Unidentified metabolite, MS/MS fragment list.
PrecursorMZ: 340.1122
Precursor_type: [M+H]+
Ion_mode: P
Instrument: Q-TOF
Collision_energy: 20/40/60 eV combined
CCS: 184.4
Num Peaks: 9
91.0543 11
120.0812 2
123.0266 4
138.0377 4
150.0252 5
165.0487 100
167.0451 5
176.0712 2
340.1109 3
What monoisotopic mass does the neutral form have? 339.1041. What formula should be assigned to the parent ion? C18H18N3O2S+. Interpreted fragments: 165.0487 C8H9N2S+; 150.0252 C7H6N2S+; 91.0543 C7H7+. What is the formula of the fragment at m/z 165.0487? C8H9N2S+. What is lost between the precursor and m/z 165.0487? C10H9NO2. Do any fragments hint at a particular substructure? 91.0543 = benzyl/tropylium. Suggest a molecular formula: C18H17N3O2S. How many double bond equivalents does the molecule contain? 12. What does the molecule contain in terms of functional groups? amide; benzene ring; thiazole. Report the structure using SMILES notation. Cc1ccc2nc(NC(=O)CNC(=O)Cc3ccccc3)sc2c1. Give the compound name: N-{[(6-methyl-1,3-benzothiazol-2-yl)carbamoyl]methyl}-2-phenylacetamide.
